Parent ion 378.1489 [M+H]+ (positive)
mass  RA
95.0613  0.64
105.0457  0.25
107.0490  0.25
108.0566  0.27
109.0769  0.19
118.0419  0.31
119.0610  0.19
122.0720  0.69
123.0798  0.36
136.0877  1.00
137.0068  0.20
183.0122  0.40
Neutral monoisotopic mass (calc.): 377.1409
Which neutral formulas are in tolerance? C18H23N3O4S (+1.8 ppm), C16H25F2N3OS2 (+2.4 ppm), C12H28ClN3O6S (+7.7 ppm); 99 CHNOPSFCl formulas within 10 ppm
What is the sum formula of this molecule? C18H23N3O4S
Fragment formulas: 183.0122 C8H7O3S+, 136.0877 C7H10N3+, 122.0720 C6H8N3+, 107.0490 C7H7O+, 105.0457 C6H5N2+
Predicted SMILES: Cc1ccc(S(=O)(=O)Nc2cnn(CC(C)C)c2C2CC2)cc1C(=O)O
Instrument: Bruker timsTOF Pro 2
Energy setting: 60 eV
Collision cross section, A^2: 186.0
